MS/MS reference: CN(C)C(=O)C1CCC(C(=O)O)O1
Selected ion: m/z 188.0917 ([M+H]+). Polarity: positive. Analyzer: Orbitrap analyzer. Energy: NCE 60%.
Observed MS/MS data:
41.0384 4 C3H5+
44.0493 2 C2H6N+
46.0650 9 C2H8N+
58.0649 3 C3H8N+
69.0332 33 C4H5O+
71.0488 4 C4H7O+
72.0440 100 C3H6NO+
98.0597 8 C5H8NO+
114.0910 8 C6H12NO+
